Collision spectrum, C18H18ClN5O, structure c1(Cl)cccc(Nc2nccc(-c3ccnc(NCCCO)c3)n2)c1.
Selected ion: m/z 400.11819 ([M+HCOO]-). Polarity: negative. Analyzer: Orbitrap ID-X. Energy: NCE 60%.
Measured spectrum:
>30%: 44.99770	296.06949 [C15H11ClN5-]
5-30%: 151.00627	254.04799	260.09277	269.05875	295.06189	308.06958 [C16H11ClN5-]
